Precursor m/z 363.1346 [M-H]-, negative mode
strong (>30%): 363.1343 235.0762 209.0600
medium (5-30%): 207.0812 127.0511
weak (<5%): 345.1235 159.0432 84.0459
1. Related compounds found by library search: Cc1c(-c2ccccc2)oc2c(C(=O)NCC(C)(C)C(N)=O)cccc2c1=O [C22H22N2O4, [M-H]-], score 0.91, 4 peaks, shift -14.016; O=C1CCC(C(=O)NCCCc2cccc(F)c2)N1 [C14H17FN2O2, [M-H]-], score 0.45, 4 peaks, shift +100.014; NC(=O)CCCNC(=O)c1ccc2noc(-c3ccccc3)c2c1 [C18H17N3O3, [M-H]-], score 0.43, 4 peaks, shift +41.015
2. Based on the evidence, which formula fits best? C21H20N2O4
3. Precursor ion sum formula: C21H19N2O4-
4. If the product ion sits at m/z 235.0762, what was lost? C5H8N2O2
5. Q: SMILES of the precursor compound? C(N)(=O)CCCNC(=O)c1cccc2c(=O)c(C)c(-c3ccccc3)oc12
6. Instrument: Bruker timsTOF Pro 2
7. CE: 20/40/60 eV combined
8. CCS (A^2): 187.9
